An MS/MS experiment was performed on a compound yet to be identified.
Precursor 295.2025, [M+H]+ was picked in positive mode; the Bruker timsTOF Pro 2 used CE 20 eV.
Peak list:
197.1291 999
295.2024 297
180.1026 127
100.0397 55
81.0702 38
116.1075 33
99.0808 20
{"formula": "C16H26N2O3", "smiles": "CC(C)CCC(=O)NC1CCC(N2C(=O)CCC2=O)CC1"}
